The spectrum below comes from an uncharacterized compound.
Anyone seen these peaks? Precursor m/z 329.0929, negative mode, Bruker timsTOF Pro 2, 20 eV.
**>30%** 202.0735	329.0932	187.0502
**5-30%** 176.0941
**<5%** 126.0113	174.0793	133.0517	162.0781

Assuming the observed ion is [M-H]-, M is 329.0929 + 1.0073 = 330.1002 Da.
Accurate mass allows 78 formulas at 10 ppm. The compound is C15H15ClN6O (+1.8 ppm, 11 rings plus double bonds).
Reading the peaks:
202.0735 C9H8N5O-, loss of C6H6ClN
176.0941 C8H10N5-, loss of C7H4ClNO
174.0793 C8H8N5-, loss of C7H6ClNO
126.0113 C6H5ClN-, loss of C9H9N5O
Product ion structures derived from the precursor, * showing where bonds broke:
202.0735 *C(=O)CN(C)c1ncnc2c1cnn2C
176.0941 *CN(C)c1ncnc2c1cnn2C
174.0793 *CN(C)c1ncnc2c1cnn2C
126.0113 *Nc1ccc(Cl)cc1
Hit: N-(4-chlorophenyl)-2-[methyl({1-methyl-1H-pyrazolo[3,4-d]pyrimidin-4-yl})amino]acetamide, C15H15ClN6O, CN(CC(=O)Nc1ccc(Cl)cc1)c1ncnc2c1cnn2C
